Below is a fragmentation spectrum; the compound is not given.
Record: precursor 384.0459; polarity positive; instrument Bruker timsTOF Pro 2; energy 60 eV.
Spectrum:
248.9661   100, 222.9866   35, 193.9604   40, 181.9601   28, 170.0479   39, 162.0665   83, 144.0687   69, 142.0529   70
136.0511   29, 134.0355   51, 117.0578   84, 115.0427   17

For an [M+H]+ ion, the uncharged species has mass 384.0459 - 1.0073 = 383.0386 Da.
Elemental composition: C17H14BrN5O, +1.2 ppm, RDBE 13.
MS2 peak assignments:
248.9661 C10H6BrN2O+, loss of C7H9N3
222.9866 C9H8BrN2+, loss of C8H7N3O
170.0479 C8H4N5+, loss of C9H11BrO
162.0665 C8H8N3O+, loss of C9H7BrN2
144.0687 C9H8N2+, loss of C8H7BrN3O
142.0529 C9H6N2+, loss of C8H9BrN3O
134.0355 C6H4N3O+, loss of C11H11BrN2
It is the C17H14BrN5O compound drawn as O=C(Nc1cnc(C2CC2)nc1)c1cn(-c2ccc(Br)cc2)cn1.
